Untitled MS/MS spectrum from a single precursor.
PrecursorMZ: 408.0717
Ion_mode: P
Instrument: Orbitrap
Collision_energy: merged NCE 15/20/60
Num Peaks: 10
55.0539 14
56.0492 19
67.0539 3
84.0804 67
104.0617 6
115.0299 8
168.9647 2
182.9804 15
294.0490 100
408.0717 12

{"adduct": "[M+H]+", "diagnostic_ions": "84.0804 = tetrahydropyridinium (piperidine type)", "formula": "C18H19BrFN3O2", "smiles": "O=C(CCc1ccccc1Br)N1CCC(Oc2ncc(F)cn2)CC1"}
